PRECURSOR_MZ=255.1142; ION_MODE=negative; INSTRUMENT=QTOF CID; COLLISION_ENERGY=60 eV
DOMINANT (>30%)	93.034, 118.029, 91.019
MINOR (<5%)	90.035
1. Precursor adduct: [M-H]-
2. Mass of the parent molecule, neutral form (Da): 256.1212
3. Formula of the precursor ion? C15H15N2O2-
4. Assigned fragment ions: 118.029 C7H4NO-, 93.034 C6H5O-, 91.019 C6H3O-, 90.035 C6H4N-
5. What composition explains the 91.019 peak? C6H3O-
6. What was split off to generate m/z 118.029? C8H11NO
7. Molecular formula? C15H16N2O2
8. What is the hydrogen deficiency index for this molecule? 9
9. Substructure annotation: amide; phenol; benzene ring; pyridine
10. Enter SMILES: c1cc(C)ncc1CCNC(=O)c1ccccc1O
